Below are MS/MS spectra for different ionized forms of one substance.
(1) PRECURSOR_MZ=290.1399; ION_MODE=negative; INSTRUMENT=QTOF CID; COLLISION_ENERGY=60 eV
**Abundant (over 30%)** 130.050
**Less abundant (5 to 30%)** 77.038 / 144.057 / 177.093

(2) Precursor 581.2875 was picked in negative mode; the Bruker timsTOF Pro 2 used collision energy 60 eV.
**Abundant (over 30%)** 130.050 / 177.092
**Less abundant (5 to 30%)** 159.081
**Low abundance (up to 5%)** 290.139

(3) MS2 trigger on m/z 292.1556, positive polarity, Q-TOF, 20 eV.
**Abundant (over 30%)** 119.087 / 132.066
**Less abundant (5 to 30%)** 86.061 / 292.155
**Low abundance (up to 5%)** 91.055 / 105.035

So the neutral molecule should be 291.1472 from 290.1399 as [M-H]-, 291.1474 from 581.2875 as [2M-H]-, 291.1483 from 292.1556 as [M+H]+.
Q: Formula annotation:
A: C16H21NO4
Q: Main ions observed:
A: from the [M+H]+ precursor, 132.066 C5H10NO3+; 119.087 C9H11+; 86.061 C4H8NO+
Q: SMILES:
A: CC(C)(CC(=O)N1CCOCC1C(=O)O)c1ccccc1
